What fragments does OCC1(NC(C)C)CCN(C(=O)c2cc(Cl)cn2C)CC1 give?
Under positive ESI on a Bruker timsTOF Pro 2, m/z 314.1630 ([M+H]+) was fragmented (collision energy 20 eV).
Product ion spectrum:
mass_to_charge = [96.082,97.066,122.061,140.072,142.006,237.080,255.090,314.164]
int = [0.03,0.03,0.04,0.07,0.35,0.14,1.00,0.25]
label = ["C6H10N+","C6H9O+","C7H8NO+","C7H10NO2+","C6H5ClNO+","C12H14ClN2O+","C12H16ClN2O2+","C15H25ClN3O2+"]
